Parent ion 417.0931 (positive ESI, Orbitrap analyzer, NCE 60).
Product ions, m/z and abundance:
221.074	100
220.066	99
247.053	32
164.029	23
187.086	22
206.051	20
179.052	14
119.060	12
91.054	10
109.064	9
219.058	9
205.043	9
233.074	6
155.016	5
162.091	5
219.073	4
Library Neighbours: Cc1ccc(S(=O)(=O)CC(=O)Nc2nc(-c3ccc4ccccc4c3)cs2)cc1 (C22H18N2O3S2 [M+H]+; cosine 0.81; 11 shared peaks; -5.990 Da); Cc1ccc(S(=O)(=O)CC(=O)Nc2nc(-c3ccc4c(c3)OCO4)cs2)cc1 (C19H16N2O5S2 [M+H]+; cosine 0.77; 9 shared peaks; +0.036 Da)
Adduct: [M+H]+
Formula: C20H20N2O4S2
Fragments: 247.053 C12H11N2O2S+, 221.074 C11H13N2OS+, 220.066 C11H12N2OS+, 206.051 C10H10N2OS+, 91.054 C7H7+
Groups: amide; sulfone; methoxy; benzene ring; thiazole
Smiles: COc1ccc(-c2nc(NC(=O)CS(=O)(=O)c3ccc(C)cc3)sc2C)cc1
